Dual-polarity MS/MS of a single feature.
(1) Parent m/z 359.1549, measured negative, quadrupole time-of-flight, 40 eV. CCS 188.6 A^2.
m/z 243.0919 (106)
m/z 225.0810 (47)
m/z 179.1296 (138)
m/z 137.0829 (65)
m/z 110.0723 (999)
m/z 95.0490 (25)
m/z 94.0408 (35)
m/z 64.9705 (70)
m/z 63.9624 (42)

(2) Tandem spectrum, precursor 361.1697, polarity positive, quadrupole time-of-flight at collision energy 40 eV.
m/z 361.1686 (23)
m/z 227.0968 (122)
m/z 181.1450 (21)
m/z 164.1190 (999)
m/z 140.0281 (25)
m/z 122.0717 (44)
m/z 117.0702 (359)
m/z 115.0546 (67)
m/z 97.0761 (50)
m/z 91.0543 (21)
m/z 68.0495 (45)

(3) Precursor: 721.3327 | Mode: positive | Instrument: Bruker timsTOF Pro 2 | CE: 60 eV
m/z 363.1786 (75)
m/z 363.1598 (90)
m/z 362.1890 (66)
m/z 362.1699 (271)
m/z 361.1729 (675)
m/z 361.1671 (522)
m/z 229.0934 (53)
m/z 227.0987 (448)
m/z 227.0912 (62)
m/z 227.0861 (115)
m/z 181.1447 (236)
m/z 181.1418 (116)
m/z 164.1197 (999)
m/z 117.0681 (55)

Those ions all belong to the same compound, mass 360.1622 from 359.1549 as [M-H]-, 360.1624 from 361.1697 as [M+H]+, 360.1627 from 721.3327 as [2M+H]+.
FORMULA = C18H24N4O2S
FRAGMENTS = from the [M-H]- precursor, 243.0919 C9H15N4O2S-, 179.1296 C9H15N4-, 137.0829 C6H9N4-, 110.0723 C5H8N3-, 64.9705 HO2S-
SMILES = CC(C)c1nc2n(n1)CCCC2NS(=O)(=O)C1Cc2ccccc2C1
